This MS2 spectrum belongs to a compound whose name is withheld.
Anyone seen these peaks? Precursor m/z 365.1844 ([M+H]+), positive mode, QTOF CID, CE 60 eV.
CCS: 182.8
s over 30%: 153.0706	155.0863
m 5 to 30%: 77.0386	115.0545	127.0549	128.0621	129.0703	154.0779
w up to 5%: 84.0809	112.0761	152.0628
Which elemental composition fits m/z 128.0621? C10H8+
Loss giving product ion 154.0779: C8H14F3N2O
Formula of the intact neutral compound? C20H23F3N2O
Number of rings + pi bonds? 9
Substructure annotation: amide; tertiary amine; benzene ring; piperidine; trifluoromethyl
SMILES: CC(c1cccc2ccccc12)N1CCC(C(=O)NCC(F)(F)F)CC1
